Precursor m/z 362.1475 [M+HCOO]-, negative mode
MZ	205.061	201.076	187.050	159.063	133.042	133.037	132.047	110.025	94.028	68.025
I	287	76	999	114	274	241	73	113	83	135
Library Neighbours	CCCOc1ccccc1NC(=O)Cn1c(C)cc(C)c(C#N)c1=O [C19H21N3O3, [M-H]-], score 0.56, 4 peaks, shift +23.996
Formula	C15H19N5O3
Smiles	n1cccc(C(=O)N2CCC(O)(Cn3ccnn3)C2)c1OCC
Name	1-(2-ethoxypyridine-3-carbonyl)-3-[(1H-1,2,3-triazol-1-yl)methyl]pyrrolidin-3-ol
Instrument	Bruker timsTOF Pro 2
Collision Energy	40 eV
Ccs	182.1
